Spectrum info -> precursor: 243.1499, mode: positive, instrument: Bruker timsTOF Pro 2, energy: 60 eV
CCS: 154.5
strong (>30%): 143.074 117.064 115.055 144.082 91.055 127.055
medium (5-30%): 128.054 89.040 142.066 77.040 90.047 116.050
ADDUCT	[M+H]+
CANDIDATE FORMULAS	C12H19FN2O2 (-1.8 ppm), C15H18N2O (+2.9 ppm), C10H18F4N2 (+8.3 ppm); 8 CHNOPSFCl formulas within 10 ppm
FORMULA	C15H18N2O
SMILES	CC1CC1C(=O)NCCc1c[nH]c2ccccc12
